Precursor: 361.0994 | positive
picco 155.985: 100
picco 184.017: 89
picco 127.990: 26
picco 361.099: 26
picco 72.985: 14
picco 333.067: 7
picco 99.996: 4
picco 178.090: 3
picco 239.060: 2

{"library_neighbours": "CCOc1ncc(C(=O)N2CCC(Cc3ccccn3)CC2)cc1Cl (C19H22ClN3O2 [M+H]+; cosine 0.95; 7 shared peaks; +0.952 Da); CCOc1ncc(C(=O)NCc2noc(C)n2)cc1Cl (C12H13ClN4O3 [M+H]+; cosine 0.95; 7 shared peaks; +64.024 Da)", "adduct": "[M+H]+", "neutral_mass": "360.0911", "formula": "C15H21ClN2O4S", "fragments": "333.067 C13H18ClN2O4S+; 184.017 C8H7ClNO2+; 155.985 C6H3ClNO2+; 127.990 C5H3ClNO+; 99.996 C4H3ClN+", "neutral_losses": "C2H4 (ethylene) to 333.067", "smiles": "CCOc1ncc(C(=O)N2CCC(S(=O)(=O)CC)CC2)cc1Cl", "instrument": "Bruker timsTOF Pro 2", "collision_energy": "20/40/60 eV combined", "ccs": "182.4"}
